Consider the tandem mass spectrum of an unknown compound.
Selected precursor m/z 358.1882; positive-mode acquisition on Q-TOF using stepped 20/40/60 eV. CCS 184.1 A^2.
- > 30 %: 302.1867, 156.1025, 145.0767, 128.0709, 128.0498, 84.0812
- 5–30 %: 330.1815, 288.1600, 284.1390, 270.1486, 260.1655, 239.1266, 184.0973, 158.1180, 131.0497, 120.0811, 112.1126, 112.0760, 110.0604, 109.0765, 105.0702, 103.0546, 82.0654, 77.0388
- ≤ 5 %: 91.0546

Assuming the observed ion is [M+H]+, M is 358.1882 - 1.0073 = 357.1809 Da.
My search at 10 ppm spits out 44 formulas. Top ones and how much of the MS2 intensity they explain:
C15H24FN5O4 -0.9 ppm, 77%
C16H28N3O4P -2.3 ppm, 77%
C18H23N5O3 +2.3 ppm, 100%
C12H24N9O2P +5.2 ppm, 100%
C15H27N5O3S -7.1 ppm, 76%
Tied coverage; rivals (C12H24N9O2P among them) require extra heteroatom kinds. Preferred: C18H23N5O3, +2.3 ppm, RDBE 10.
What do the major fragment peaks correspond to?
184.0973 C9H14NO3+, loss of C9H10N4
158.1180 C8H16NO2+, loss of C10H8N4O
156.1025 C8H14NO2+, loss of C10H10N4O
131.0497 C9H7O+, loss of C9H17N5O2
128.0709 C6H10NO2+, loss of C12H14N4O
128.0498 C9H6N+, loss of C9H18N4O3
120.0811 C8H10N+, loss of C10H14N4O3
103.0546 C8H7+, loss of C10H17N5O3
84.0812 C5H10N+, loss of C13H14N4O3; tetrahydropyridinium (piperidine type)
Substructure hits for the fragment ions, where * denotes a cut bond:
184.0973 *C(=O)N1CCCC(C(=O)OCC)C1
158.1180 *N1CCCC(C(=O)OCC)C1
156.1025 *N1CCCC(C(=O)OCC)C1
131.0497 *C(=O)C(*)Cc1ccccc1
The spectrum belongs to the C18H23N5O3 compound CCOC(=O)C1CCCN(C(=O)C(Cc2ccccc2)n2cnnn2)C1.
